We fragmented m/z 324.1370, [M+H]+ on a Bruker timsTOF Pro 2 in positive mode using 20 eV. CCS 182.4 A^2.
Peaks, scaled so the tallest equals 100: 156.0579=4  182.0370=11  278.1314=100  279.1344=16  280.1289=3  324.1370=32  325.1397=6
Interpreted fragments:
278.1314 C16H21ClNO+; 182.0370 C9H9ClNO+; 156.0579 C8H11ClN+
Which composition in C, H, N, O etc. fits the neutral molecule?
C17H22ClNO3
Proposed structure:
Cc1ccc(N(C)C(=O)CC2CCC(C(=O)O)CC2)cc1Cl
Best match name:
4-{[(3-chloro-4-methylphenyl)(methyl)carbamoyl]methyl}cyclohexane-1-carboxylic acid
